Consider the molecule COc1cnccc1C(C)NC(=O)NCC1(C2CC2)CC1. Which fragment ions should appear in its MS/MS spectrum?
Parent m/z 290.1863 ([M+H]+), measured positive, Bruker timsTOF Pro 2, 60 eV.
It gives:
```
80.0504	143 C5H6N+
94.0293	180 C5H4NO+
95.0372	1000 C5H5NO+
108.0452	549 C6H6NO+
109.0527	246 C6H7NO+
110.0606	784 C6H8NO+
120.0450	269 C7H6NO+
121.0409	496
122.0607	115 C7H8NO+
123.0562	497 C6H7N2O+
135.0562	129 C7H7N2O+
136.0633	106 C7H8N2O+
136.0766	331 C8H10NO+
164.0587	260 C8H8N2O2+
179.0826	157 C9H11N2O2+
```
